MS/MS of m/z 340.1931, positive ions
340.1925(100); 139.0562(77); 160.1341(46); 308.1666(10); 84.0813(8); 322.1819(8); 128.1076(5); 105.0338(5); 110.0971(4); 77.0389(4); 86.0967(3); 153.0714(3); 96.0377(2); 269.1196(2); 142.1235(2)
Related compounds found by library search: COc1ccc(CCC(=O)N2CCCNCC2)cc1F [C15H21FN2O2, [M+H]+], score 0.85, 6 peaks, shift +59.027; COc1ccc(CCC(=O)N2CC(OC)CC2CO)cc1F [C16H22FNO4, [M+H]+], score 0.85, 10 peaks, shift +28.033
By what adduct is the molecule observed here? [M+H]+
Possible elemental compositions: C15H27F2NO5 (+0.3 ppm), C18H29NO3S (-2.9 ppm), C18H26FNO4 (+3.6 ppm), C16H23F2N5O (-3.7 ppm), C15H31Cl2N3O (+4.1 ppm); 28 CHNOPSFCl formulas within 10 ppm
Formula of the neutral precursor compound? C18H26FNO4
Product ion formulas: 322.1819 C18H25FNO3+, 308.1666 C17H23FNO3+, 160.1341 C8H18NO2+, 139.0562 C8H8FO+, 84.0813 C5H10N+
Which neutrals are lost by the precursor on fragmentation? H2O (water) to 322.1819, CH4O (methanol) to 308.1666
How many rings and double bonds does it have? 6
Enter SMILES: COCC1CN(C(=O)CCc2ccc(OC)c(F)c2)CC(C)(C)O1
Which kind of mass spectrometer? Bruker timsTOF Pro 2
Energy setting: stepped 20/40/60 eV
Collision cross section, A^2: 182.3
